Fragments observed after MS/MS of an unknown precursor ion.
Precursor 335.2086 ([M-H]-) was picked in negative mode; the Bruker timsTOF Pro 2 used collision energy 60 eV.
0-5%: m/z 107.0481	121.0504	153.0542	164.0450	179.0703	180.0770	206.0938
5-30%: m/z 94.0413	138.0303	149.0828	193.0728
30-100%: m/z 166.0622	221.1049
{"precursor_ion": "C17H27N4O3-", "formula": "C17H28N4O3", "smiles": "CCOC(=O)c1nc(C2CCN(C(=O)C(C)(C)C(C)C)CC2)n[nH]1", "name": "ethyl 3-[1-(2,2,3-trimethylbutanoyl)piperidin-4-yl]-1H-1,2,4-triazole-5-carboxylate"}
